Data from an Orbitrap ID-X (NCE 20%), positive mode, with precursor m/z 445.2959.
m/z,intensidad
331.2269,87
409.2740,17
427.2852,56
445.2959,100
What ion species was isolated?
[M+H]+
Formula:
C27H40O5
Annotate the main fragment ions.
427.2852 C27H39O4+, 409.2740 C27H37O3+, 331.2269 C21H31O3+
Class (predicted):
Lipids and lipid-like molecules > Prenol lipids > Triterpenoids
Structural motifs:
ketone; alcohol; steroid-type tetracycle
Give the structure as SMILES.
CC1CCC2(OC1)OC1CC3C4CCC5CC(O)C(O)CC5(C)C4=CC(=O)C3(C)C1C2C
What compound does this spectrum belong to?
9(11)-Dehydromanogenin
